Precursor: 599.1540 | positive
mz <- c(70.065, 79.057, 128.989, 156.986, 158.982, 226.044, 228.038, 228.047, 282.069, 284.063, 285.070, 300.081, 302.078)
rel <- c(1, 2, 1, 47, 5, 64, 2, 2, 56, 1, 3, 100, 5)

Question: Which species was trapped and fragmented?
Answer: [2M+H]+
Question: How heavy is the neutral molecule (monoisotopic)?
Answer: 299.0724
Question: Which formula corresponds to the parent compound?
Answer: C14H15ClFNO3
Question: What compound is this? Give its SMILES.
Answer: CC(C(=O)O)C1CCCN1C(=O)c1ccc(Cl)c(F)c1
Question: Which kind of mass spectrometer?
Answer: Bruker timsTOF Pro 2
Question: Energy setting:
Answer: stepped 20/40/60 eV
Question: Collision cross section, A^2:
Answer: 222.7
